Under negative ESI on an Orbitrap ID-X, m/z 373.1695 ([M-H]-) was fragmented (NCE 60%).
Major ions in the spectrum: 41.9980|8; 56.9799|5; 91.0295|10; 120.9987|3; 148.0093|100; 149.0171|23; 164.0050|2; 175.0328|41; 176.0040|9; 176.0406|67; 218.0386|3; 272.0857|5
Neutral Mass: 374.1776
Formula: C19H26N4O2S
Diagnostic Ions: 41.9980 = cyanate
Rdbe: 9
Groups: amide, tertiary amine, morpholine, thiophene, pyrazole
Smiles: c1(-c2ccc(C(=O)NC(C)C3(N4CCOCC4)CCCC3)s2)ccn[nH]1
